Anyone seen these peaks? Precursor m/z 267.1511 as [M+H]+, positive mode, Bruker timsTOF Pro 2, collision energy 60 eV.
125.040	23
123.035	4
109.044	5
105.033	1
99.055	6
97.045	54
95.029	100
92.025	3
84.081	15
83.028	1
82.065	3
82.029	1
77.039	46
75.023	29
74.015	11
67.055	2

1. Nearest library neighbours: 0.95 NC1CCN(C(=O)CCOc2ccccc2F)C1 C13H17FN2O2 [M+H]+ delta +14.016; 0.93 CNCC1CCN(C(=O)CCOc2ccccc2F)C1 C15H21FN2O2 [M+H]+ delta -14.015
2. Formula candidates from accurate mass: C11H20F2N2O3 (-1.4 ppm), C14H19FN2O2 (+2.9 ppm), C9H20ClFN6 (+6.1 ppm), C7H16F2N8O (+8.7 ppm); 13 CHNOPSFCl formulas within 10 ppm
3. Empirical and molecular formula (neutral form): C14H19FN2O2
4. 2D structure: c1cccc(F)c1OCCC(=O)N1CCC(N)CC1
